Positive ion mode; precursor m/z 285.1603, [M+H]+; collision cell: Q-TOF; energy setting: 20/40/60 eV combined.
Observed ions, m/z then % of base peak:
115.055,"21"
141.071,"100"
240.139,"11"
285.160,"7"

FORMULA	C17H20N2O2
SMILES	COC1CC(C(N)=O)N(Cc2ccc3ccccc3c2)C1
